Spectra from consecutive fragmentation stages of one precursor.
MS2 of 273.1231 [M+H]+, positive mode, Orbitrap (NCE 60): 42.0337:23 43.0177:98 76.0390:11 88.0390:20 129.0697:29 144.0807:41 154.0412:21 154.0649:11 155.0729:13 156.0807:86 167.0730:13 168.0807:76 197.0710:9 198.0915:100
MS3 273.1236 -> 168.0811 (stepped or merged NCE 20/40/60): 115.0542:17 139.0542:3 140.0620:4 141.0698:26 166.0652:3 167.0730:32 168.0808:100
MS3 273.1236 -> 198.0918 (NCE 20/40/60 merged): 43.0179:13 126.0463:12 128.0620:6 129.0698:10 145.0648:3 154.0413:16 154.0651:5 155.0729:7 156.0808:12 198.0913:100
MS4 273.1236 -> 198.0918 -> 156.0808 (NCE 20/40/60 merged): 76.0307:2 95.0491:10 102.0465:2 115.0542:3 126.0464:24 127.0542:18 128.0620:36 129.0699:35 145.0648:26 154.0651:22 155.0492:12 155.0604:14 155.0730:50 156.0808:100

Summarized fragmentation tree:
C15H17N2O3+ -(C3H7NO3)-> C12H10N+
C15H17N2O3+ -(C2H5NO2)-> C13H12NO+ -(C2H2O)-> C11H10N+
{"formula": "C15H16N2O3", "smiles": "CC(=O)c1ccc2cc(NCC(N)C(=O)O)ccc2c1", "name": "L-ANAP"}
